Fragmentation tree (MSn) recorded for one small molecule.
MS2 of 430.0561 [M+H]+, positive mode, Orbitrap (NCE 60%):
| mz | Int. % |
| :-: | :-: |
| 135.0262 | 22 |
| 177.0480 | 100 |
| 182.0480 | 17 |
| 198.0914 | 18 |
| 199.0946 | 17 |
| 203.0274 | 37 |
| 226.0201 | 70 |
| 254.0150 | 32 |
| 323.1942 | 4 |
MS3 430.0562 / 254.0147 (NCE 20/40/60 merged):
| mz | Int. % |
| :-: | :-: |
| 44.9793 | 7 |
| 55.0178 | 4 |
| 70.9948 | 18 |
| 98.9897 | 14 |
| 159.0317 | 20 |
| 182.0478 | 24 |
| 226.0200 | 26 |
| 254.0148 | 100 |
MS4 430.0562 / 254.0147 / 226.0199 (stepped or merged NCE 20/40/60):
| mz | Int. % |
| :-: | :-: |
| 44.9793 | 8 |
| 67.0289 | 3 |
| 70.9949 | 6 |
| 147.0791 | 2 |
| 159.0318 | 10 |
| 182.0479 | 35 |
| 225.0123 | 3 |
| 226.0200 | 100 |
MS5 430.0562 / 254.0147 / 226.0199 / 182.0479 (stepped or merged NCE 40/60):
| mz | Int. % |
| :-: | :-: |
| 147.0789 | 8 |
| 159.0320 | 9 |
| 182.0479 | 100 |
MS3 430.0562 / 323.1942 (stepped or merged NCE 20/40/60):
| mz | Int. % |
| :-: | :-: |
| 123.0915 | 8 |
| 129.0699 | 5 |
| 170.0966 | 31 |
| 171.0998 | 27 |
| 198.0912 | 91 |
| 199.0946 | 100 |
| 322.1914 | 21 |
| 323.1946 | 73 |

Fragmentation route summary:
C19H17ClN5OS2+, minus C9H8N2S gives C10H9ClN3OS+, minus CO gives C9H9ClN3S+, minus CS gives C8H9ClN3+
Formula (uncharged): C19H16ClN5OS2
Structure, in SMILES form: Cc1nn(-c2nc(CC(=O)Nc3nc(-c4ccccc4)cs3)cs2)c(C)c1Cl
